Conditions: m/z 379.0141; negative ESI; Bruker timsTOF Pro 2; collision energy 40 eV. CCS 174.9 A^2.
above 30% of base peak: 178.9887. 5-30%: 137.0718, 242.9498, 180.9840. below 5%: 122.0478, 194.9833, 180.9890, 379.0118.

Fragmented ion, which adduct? [M-H]-
What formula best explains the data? C14H12ClF3N2O3S
Tentative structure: c1cc(Cl)c(S(=O)(=O)Nc2c(C)ccn(C)c2=O)cc1C(F)(F)F
